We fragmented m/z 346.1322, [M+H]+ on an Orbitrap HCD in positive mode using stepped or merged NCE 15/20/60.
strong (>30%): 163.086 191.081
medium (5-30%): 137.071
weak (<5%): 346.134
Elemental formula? C18H20ClN3O2
In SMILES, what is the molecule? CC(C(=O)NCCc1ccc(Cl)cc1)n1nc2c(cc1=O)CCC2
